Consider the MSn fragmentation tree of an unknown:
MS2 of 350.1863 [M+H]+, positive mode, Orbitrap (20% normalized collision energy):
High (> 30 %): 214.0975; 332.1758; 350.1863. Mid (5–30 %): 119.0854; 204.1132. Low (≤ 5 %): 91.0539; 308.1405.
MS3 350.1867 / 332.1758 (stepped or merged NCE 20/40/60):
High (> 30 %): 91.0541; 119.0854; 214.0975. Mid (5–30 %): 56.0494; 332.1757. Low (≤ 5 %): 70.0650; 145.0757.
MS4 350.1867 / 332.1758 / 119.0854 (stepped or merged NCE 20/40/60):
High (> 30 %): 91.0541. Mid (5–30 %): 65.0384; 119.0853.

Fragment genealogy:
C21H24N3O2+, minus H2O gives C21H22N3O+, minus C12H11N3O gives C9H11+
1. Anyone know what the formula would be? C21H23N3O2
2. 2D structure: Cc1c(NC(=O)C(C)(C)c2ccccc2)c(=O)n(-c2ccccc2)n1C
